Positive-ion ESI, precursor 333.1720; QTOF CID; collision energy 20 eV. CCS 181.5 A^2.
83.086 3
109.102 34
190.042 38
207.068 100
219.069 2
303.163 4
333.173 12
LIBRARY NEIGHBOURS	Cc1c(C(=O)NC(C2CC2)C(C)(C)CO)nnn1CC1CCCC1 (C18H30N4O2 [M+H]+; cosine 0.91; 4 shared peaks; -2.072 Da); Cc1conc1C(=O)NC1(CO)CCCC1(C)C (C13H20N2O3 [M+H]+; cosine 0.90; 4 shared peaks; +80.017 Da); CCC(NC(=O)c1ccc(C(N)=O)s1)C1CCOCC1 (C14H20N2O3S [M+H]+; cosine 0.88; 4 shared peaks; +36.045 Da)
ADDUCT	[M+H]+
NEUTRAL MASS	332.1649
FORMULA	C17H21FN4O2
PRECURSOR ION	C17H22FN4O2+
FRAGMENTS	303.163 C16H20FN4O+; 207.068 C9H8FN4O+; 190.042 C9H5FN3O+; 109.102 C8H13+
GROUPS	amide, alcohol, benzene ring, aryl fluoride
SMILES	CC(C)(CO)C(NC(=O)c1cnn(-c2ccc(F)cc2)n1)C1CC1
